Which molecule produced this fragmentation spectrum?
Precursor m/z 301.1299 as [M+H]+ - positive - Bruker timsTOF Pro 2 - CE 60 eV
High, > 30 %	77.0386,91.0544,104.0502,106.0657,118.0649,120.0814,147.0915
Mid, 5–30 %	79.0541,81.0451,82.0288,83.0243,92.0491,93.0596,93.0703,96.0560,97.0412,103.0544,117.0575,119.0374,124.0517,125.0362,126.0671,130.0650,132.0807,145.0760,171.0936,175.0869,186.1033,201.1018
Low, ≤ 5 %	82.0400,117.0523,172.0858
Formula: C15H16N4O3
Smiles: Cc1nnc(CC(=O)N2CCN(c3ccccc3)C(=O)C2)o1
